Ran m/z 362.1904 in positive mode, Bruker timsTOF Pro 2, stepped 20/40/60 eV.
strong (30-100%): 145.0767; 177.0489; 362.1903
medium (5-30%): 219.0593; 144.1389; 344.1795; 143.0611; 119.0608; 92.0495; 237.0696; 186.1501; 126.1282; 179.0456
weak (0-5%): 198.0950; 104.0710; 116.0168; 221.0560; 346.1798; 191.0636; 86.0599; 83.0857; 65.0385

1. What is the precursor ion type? [M+H]+
2. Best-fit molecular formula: C19H27N3O2S
3. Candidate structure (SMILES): CC(SCC(=O)N(CCO)C1CCCCC1)c1nc2ccccc2[nH]1
